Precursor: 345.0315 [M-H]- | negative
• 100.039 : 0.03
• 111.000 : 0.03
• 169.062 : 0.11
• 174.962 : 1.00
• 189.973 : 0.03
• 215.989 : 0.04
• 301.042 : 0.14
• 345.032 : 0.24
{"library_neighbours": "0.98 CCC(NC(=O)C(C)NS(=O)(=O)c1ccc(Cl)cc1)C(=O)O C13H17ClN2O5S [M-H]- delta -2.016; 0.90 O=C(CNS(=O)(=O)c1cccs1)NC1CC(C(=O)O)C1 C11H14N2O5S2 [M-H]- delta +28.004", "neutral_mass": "346.0390", "formula": "C13H15ClN2O5S", "precursor_ion": "C13H14ClN2O5S-", "fragments": "301.042 C12H14ClN2O3S-; 215.989 C8H7ClNO2S-; 189.973 C6H5ClNO2S-; 174.962 C6H4ClO2S-; 169.062 C7H9N2O3-", "smiles": "C1CC1(NC(=O)C(C)NS(=O)(=O)c1ccc(Cl)cc1)C(=O)O", "instrument": "Bruker timsTOF Pro 2", "collision_energy": "20 eV", "ccs": "173.2"}
